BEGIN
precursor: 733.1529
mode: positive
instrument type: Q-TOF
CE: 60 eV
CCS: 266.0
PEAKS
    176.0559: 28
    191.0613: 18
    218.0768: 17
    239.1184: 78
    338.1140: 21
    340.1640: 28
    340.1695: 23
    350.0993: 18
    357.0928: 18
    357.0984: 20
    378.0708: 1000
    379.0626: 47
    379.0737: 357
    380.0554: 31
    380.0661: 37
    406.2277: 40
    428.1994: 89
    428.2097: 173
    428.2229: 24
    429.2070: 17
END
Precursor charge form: [2M+Na]+
Empirical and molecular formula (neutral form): C18H17N3OS2
Which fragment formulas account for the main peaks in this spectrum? 378.0708 C18H17N3NaOS2+
Functional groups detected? amide; benzene ring; thiophene
Which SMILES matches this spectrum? CC(C(=O)Nc1nnc(C2(c3ccccc3)CC2)s1)c1cccs1
